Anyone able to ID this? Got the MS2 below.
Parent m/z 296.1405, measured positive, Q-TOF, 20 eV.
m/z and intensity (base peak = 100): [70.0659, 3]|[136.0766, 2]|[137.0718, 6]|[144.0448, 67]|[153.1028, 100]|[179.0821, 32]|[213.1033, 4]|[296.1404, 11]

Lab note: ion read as [M+H]+, so M = 296.1405 - 1.0073 = 295.1332 Da.
Against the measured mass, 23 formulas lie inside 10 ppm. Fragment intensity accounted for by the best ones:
C14H18FN3O3 0.0 ppm, 98%
C8H19FN7O2P +3.5 ppm, 100%
C17H17N3O2 +3.9 ppm, 100%
C14H21N3O2S -7.5 ppm, 98%
C10H14FN9O +9.1 ppm, 85%
Tied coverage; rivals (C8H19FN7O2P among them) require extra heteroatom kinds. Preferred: C17H17N3O2, +3.9 ppm, RDBE 11.
So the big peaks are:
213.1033 C13H13N2O+, loss of C4H5NO
179.0821 C9H11N2O2+, loss of C8H7N
153.1028 C8H13N2O+, loss of C9H5NO
144.0448 C9H6NO+, loss of C8H12N2O
137.0718 C7H9N2O+, loss of C10H9NO
Cleavage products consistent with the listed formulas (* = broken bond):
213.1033 *C1CCCN1C(=O)c1cc2ccccc2[nH]1
179.0821 *C(=O)N1CCCC1c1cc(C)on1
153.1028 *N1CCCC1c1cc(C)on1
144.0448 *C(=O)c1cc2ccccc2[nH]1
Pretty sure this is Cc1cc(C2CCCN2C(=O)c2cc3ccccc3[nH]2)no1 - formula checks out as C17H17N3O2.
